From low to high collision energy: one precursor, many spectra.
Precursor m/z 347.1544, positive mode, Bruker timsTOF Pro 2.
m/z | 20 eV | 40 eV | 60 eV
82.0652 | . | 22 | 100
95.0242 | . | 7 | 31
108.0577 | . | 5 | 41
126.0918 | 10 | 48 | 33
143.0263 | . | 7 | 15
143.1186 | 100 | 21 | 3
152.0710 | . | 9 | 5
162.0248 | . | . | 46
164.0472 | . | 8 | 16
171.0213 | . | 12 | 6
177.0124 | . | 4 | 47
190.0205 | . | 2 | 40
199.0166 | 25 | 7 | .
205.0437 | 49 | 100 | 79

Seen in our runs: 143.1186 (C7H15N2O+) tops the low-energy scan, 82.0652 (C5H8N+) tops the high-energy scan.
Adduct: [M+H]+
Fragments: 205.0437 C10H9N2OS+; 190.0205 C9H6N2OS+; 177.0124 C8H5N2OS+; 162.0248 C8H6N2S+; 143.1186 C7H15N2O+; 126.0918 C7H12NO+; 82.0652 C5H8N+
Formula: C17H22N4O2S
Name: 4-(carbamoylmethyl)-N-(6-ethyl-1,3-benzothiazol-2-yl)piperidine-1-carboxamide
Smiles: C1CN(C(=O)Nc2nc3ccc(CC)cc3s2)CCC1CC(N)=O
